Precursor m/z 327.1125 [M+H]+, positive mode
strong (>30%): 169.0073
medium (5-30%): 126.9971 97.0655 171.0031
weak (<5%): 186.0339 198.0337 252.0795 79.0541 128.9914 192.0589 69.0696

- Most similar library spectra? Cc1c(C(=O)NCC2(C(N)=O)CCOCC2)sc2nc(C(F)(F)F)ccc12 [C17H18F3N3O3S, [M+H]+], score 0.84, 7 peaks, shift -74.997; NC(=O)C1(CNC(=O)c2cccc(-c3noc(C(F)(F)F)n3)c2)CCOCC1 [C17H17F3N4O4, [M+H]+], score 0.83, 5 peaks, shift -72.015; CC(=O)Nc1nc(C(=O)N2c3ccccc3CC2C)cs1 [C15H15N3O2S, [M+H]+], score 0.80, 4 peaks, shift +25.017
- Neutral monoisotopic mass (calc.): 326.1049
- Candidate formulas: C13H18N4O4S (+1.1 ppm), C16H14F4N2O (+3.1 ppm), C16H20ClFN2S (+10.0 ppm); 63 CHNOPSFCl formulas within 10 ppm
- So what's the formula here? C13H18N4O4S
- What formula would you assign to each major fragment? 186.0339 C6H8N3O2S+; 169.0073 C6H5N2O2S+; 126.9971 C4H3N2OS+; 97.0655 C6H9O+
- Product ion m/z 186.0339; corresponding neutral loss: C7H11NO2
- What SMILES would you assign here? CC(=O)Nc1nc(C(=O)NCC2(C(N)=O)CCOCC2)cs1
- Can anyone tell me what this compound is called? N-[(4-carbamoyloxan-4-yl)methyl]-2-acetamido-1,3-thiazole-4-carboxamide
- Instrument: Bruker timsTOF Pro 2
- Energy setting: 40 eV
- Collision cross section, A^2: 175.3
